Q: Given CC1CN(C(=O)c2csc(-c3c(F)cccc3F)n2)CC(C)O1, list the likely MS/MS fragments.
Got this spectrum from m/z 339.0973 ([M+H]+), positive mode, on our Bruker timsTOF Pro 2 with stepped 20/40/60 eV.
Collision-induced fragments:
223.998 100 C10H4F2NOS+
339.098 53 C16H17F2N2O2S+
281.056 39 C13H11F2N2OS+
152.031 23
196.003 23 C9H4F2NS+
98.097 17 C6H12N+
225.995 6
84.974 4
